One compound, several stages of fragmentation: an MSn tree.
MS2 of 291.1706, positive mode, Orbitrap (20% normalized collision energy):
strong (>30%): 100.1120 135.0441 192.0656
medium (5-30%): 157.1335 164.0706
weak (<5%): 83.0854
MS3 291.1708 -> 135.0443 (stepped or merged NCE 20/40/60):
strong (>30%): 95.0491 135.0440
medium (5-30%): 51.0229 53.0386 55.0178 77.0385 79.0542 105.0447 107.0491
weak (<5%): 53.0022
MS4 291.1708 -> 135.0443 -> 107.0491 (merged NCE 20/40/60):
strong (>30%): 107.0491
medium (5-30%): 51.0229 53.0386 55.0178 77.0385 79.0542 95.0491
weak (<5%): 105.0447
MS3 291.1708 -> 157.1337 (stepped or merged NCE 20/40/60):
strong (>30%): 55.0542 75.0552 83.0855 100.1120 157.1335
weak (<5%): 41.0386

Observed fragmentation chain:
C16H23N2O3+ -(C8H16N2O)-> C8H7O2+ -(CO)-> C7H7O+
C16H23N2O3+ -(C8H6O2)-> C8H17N2O+
adduct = [M+H]+
formula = C16H22N2O3
smiles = Cc1ccc(O)c(C(=O)NCC(=O)NC2CCCCC2)c1
